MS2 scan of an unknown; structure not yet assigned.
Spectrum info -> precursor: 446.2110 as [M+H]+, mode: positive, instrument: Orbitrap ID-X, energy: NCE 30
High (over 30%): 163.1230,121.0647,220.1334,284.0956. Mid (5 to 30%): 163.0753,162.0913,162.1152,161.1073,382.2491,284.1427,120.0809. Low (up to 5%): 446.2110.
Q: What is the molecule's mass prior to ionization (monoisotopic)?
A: 445.2035
Q: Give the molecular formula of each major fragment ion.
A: 220.1334 C13H18NO2+, 163.1230 C10H15N2+, 121.0647 C8H9O+
Q: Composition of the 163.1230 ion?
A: C10H15N2+
Q: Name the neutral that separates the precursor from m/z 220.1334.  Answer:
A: C10H14N2O2S
Q: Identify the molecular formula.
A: C23H31N3O4S
Q: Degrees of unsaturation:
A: 10
Q: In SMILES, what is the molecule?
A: COc1ccc(CCC(=O)NCCCS(=O)(=O)N2CCN(c3ccccc3)CC2)cc1
